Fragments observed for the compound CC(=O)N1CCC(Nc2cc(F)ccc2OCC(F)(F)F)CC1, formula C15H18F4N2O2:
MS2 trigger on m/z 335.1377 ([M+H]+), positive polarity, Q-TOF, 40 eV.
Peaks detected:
72.0452;3  84.0812;100  126.0923;28
Ion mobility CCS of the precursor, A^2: 170.9
